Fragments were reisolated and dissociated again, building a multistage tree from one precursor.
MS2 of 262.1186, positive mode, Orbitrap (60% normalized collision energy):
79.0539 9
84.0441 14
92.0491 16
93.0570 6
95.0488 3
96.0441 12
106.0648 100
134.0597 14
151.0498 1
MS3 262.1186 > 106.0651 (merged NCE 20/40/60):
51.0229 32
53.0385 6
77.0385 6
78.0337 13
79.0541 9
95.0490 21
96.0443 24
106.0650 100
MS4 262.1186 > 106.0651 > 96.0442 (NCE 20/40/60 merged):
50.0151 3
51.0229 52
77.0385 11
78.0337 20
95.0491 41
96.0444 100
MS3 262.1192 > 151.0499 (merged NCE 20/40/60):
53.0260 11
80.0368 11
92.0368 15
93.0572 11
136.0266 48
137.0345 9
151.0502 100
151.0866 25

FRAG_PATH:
C13H16N3O3+ -(C6H8N2O3)-> C7H8N+
C13H16N3O3+ -(C6H9NO)-> C7H7N2O2+
Precursor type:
[M+H]+
Best-fit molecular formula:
C13H15N3O3
Best-matching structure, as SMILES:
O=C1CCC(NC(=O)CCc2cccnc2)C(=O)N1
